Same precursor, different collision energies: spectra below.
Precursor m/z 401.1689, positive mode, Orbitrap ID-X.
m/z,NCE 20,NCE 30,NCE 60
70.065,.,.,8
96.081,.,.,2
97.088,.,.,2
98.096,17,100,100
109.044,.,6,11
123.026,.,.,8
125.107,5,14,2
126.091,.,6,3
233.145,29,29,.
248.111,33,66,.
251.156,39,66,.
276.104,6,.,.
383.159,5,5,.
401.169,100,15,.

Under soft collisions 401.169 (C22H26FN2O2S+) leads; under hard collisions 98.096 (C6H12N+) leads.
Ion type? [M+H]+
What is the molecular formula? C22H25FN2O2S
Q: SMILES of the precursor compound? CC1(C(=O)NCc2cccc(F)c2)CCCN(C(=O)CSc2ccccc2)C1
Name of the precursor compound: N-[(3-FLUOROPHENYL)METHYL]-3-METHYL-1-[2-(PHENYLSULFANYL)ACETYL]PIPERIDINE-3-CARBOXAMIDE
